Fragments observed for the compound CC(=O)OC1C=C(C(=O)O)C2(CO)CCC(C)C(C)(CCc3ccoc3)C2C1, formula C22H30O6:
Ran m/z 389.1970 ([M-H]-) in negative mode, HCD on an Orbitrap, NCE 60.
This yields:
(59.0135,58) "C2H3O2-"
(91.0550,8) "C7H7-"
(117.0708,26) "C9H9-"
(187.1122,9) "C13H15O-"
(253.1581,8) "C18H21O-"
(255.1743,100) "C18H23O-"
(299.1636,42) "C19H23O3-"
